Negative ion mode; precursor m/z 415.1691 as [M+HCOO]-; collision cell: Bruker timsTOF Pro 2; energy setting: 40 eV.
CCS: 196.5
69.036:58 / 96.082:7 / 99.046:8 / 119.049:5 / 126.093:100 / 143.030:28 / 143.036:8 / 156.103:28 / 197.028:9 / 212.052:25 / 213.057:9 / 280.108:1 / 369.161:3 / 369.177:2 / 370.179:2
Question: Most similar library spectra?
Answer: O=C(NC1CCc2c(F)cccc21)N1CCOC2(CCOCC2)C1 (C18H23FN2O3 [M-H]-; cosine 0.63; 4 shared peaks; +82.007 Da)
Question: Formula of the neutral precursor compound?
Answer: C18H24F2N2O4
Question: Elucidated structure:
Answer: CC(NC(=O)N1CCOC2(CCOCC2)C1)c1ccc(OC(F)F)cc1
Question: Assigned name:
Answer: N-{1-[4-(difluoromethoxy)phenyl]ethyl}-1,9-dioxa-4-azaspiro[5.5]undecane-4-carboxamide
